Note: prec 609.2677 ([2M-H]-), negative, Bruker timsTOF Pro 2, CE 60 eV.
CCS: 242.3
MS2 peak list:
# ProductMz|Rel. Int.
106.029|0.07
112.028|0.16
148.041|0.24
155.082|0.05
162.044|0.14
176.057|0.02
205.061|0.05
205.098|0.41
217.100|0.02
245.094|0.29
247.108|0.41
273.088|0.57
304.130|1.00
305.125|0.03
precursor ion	C30H37N6O8-
formula	C15H19N3O4
rdbe	8
name	N-methyl-2-[1-(3-oxo-3,4-dihydro-2H-1,4-benzoxazin-6-yl)-N-propylformamido]acetamide
smiles	CCCN(CC(=O)NC)C(=O)c1ccc2c(c1)NC(=O)CO2
